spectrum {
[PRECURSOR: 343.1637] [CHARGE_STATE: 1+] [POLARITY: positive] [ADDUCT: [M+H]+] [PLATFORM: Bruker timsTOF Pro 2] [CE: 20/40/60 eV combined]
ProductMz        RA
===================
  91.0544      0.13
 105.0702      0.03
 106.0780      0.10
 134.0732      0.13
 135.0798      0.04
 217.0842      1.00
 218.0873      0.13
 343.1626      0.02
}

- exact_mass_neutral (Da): 342.1555
- Annotated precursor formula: C17H22F3N2O2+
- What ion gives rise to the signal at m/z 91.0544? C7H7+
- what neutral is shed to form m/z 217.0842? C6H10N2O
- Identify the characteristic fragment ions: 91.0544 = benzyl/tropylium
- Best-fit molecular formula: C17H21F3N2O2
- Write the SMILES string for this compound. C#CCNC(=O)CN(C)Cc1cc(C)c(OCC(F)(F)F)c(C)c1
- What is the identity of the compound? 2-({[3,5-dimethyl-4-(2,2,2-trifluoroethoxy)phenyl]methyl}(methyl)amino)-N-(prop-2-yn-1-yl)acetamide
